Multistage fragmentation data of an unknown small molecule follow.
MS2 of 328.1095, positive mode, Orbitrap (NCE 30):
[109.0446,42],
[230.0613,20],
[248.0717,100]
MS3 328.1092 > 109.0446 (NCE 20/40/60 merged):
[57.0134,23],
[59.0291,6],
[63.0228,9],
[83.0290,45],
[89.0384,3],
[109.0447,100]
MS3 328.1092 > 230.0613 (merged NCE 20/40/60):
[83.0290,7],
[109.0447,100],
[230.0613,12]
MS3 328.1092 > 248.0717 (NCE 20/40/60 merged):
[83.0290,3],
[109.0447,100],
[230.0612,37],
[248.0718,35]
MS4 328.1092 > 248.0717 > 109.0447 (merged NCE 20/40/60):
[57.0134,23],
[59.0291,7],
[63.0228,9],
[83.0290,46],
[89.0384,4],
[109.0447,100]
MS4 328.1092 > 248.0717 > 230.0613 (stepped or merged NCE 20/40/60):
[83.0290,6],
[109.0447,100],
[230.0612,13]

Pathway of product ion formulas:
C17H15FN3O3+ -(C10H9N3O3)-> C7H6F+
C17H15FN3O3+ -(C4H6N2O)-> C13H9FNO2+
Adduct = [M+H]+
Formula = C17H14FN3O3
Smiles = Cc1cc(NC(=O)c2cccn(Cc3ccccc3F)c2=O)no1
